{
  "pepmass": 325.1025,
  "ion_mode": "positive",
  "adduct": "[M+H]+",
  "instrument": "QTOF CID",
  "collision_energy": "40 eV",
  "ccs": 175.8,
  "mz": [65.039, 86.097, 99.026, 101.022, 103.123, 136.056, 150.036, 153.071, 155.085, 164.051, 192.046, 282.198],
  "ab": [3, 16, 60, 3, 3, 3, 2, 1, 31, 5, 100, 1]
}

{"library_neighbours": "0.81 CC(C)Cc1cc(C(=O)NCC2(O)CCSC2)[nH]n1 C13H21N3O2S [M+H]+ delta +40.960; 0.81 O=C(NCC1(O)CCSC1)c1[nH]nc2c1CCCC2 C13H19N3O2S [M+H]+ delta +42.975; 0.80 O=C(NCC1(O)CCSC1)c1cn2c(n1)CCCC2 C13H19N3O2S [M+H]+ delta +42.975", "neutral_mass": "324.0944", "candidate_formulas": "C15H17FN2O3S (+2.6 ppm), C10H21ClF3N2O2P (-9.0 ppm), C12H19Cl2FN4O (+10.0 ppm); 77 CHNOPSFCl formulas within 10 ppm", "formula": "C15H17FN2O3S", "groups": "amide, lactam, alcohol, thioether, benzene ring, aryl fluoride", "smiles": "O=C1CCc2cc(C(=O)NCC3(O)CCSC3)c(F)cc2N1"}
